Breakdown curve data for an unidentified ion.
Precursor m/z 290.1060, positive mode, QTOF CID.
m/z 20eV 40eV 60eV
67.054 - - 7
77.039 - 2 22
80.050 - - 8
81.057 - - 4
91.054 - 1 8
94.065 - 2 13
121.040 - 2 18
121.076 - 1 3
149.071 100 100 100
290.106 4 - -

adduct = [M+H]+
fragments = 149.071 C8H9N2O+; 121.040 C6H5N2O+; 77.039 C6H5+
formula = C15H16ClN3O
smiles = Cc1ccc(NC(=O)c2[nH]nc3c2CCCC3)cc1Cl
